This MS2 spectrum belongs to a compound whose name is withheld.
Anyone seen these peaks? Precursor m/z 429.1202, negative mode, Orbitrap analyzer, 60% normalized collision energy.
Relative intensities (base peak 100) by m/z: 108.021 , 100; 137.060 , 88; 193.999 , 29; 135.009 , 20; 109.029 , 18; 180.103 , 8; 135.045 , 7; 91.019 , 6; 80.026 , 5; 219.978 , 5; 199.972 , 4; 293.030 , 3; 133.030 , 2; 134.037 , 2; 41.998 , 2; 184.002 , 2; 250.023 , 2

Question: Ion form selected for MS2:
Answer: [M-H]-
Question: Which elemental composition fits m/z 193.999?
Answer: C7H4ClF3N-
Question: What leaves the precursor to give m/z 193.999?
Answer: C13H17NO3
Question: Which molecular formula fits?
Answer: C20H22ClF3N2O3
Question: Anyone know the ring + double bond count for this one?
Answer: 9
Question: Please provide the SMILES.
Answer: CCOc1cccc(OCCN(C)C)c1C(=O)Nc1ccc(Cl)c(C(F)(F)F)c1
